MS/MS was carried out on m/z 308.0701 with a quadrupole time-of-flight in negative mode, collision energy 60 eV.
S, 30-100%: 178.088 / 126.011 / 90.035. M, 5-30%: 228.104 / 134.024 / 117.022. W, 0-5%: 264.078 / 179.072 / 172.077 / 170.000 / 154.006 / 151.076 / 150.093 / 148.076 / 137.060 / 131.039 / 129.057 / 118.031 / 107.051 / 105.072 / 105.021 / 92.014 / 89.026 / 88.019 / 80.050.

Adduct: [M-H]-
Neutral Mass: 309.0768
Formula: C15H16ClNO4
Groups: carboxylic acid; amide; benzene ring; aryl chloride
Smiles: O=C(O)c1ccc(NC(=O)C23CCCC2OCC3)cc1Cl
Name: rac-4-[(3aR,6aS)-hexahydro-2H-cyclopenta[b]furan-3a-amido]-2-chlorobenzoic acid
